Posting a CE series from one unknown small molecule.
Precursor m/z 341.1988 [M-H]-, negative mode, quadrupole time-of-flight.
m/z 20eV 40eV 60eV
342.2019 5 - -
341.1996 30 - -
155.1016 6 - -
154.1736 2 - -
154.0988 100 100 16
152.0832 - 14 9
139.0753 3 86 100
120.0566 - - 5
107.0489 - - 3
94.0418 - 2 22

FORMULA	C19H26N4O2
SMILES	COCCc1cc(NC(=O)NCC2(C)Cc3ccccc3C2)n(C)n1
